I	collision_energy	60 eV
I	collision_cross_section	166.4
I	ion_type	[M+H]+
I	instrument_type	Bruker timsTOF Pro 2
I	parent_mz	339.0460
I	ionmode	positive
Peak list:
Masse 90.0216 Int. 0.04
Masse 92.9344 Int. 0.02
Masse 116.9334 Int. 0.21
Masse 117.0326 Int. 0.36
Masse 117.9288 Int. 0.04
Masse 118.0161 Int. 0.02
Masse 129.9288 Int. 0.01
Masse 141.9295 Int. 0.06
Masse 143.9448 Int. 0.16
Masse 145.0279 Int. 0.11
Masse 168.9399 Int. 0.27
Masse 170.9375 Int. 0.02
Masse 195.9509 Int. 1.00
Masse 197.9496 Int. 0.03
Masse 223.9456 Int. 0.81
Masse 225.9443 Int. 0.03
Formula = C13H15BrN4O2
Smiles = CCOC1CCN(C(=O)c2cnn3cc(Br)cnc23)C1
Name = (3S)-1-{6-bromopyrazolo[1,5-a]pyrimidine-3-carbonyl}-3-ethoxypyrrolidine
